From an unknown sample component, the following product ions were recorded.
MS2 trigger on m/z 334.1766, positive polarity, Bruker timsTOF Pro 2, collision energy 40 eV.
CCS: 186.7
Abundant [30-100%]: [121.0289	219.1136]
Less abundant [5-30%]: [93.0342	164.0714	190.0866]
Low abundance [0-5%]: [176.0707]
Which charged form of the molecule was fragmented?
[M+H]+
Which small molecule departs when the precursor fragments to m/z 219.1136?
C5H9NO2
Give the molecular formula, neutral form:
C17H23N3O4
Moieties:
amide, phenol, tertiary amine, benzene ring, piperazine, morpholine
Structure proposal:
O=C(CN1CCN(C(=O)c2cccc(O)c2)CC1)N1CCOCC1
